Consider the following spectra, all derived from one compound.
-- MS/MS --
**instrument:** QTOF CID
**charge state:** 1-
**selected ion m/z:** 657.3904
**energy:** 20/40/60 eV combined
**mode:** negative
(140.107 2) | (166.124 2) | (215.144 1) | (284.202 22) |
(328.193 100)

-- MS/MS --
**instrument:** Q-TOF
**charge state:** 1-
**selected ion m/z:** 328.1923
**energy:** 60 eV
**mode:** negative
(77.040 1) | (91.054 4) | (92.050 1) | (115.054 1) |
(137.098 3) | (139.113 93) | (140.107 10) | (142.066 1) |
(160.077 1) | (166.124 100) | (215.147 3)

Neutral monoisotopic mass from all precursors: 329.1988 from 657.3904 as [2M-H]-; 329.1996 from 328.1923 as [M-H]-.
{"formula": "C20H27NO3", "fragments": "from the [M-H]- precursor, 166.124 C10H16NO-, 140.107 C8H14NO-, 139.113 C9H15O-, 137.098 C9H13O-, 91.054 C7H7-", "smiles": "CC1CCCC(C(=O)N2CCC(c3ccccc3C(=O)O)CC2)C1"}
